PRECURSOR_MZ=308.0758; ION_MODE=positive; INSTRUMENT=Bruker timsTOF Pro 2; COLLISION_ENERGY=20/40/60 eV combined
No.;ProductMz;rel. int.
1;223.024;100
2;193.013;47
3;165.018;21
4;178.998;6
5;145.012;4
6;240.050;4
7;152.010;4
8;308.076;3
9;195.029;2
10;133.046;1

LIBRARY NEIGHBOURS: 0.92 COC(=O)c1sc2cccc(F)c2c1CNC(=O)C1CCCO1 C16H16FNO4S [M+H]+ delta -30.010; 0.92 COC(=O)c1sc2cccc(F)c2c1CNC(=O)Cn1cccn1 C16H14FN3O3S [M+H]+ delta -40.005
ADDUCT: [M+H]+
CANDIDATE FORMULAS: C8H20ClFN3O2PS (-0.4 ppm), C15H14FNO3S (+2.2 ppm), C13H11F2N5S (-5.9 ppm), C8H17ClF2N3O3P (+6.9 ppm), C10H12F3N5OS (-9.6 ppm); 58 CHNOPSFCl formulas within 10 ppm
FORMULA: C15H14FNO3S
PRECURSOR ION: C15H15FNO3S+
SMILES: COC(=O)c1sc2cccc(F)c2c1CNC(=O)C1CC1
